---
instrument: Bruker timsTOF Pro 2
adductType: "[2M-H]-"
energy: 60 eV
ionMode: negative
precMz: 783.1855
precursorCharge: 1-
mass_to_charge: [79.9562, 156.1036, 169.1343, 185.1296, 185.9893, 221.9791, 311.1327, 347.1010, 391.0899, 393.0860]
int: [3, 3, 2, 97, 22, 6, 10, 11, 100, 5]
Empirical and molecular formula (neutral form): C16H22ClFN2O4S
Main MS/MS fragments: 185.1296 C9H17N2O2-; 156.1036 C8H14NO2-
Sum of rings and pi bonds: 6
Compound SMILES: C1(N(CC)CC(=O)O)CCN(S(=O)(=O)Cc2ccc(F)c(Cl)c2)CC1
